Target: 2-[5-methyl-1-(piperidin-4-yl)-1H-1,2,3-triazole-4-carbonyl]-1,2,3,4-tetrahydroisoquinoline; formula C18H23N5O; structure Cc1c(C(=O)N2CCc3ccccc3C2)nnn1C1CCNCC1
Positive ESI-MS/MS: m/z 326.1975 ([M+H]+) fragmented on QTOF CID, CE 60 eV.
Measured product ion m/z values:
[185.1075, 16]
[146.0980, 19]
[142.0660, 36] [C10H8N+]
[136.0765, 38]
[132.0818, 40] [C9H10N+]
[128.0626, 27]
[117.0714, 19] [C9H9+]
[117.0587, 17] [C8H7N+]
[115.0548, 25] [C9H7+]
[105.0706, 25] [C8H9+]
[93.0579, 18]
[91.0556, 20] [C7H7+]
[84.0821, 48] [C5H10N+]
[84.0461, 49] [C4H6NO+]
[82.0663, 100] [C5H8N+]
[80.0510, 32]
